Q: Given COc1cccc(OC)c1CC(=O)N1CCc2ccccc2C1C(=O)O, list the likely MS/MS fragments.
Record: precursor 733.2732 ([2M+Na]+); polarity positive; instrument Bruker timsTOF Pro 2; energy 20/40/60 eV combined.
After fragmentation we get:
mass=733.2787;height=3, mass=378.1321;height=100, mass=334.1407;height=9, mass=219.0637;height=32
